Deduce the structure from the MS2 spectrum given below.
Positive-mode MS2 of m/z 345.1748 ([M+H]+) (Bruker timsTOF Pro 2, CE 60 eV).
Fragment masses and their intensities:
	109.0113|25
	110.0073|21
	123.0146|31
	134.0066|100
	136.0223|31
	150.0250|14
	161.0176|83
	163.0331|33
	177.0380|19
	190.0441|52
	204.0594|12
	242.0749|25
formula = C18H24N4OS
smiles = NC1CCCOC1C1CCN(c2cncc(-c3cccs3)n2)CC1
name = 2-{1-[6-(thiophen-2-yl)pyrazin-2-yl]piperidin-4-yl}oxan-3-amine
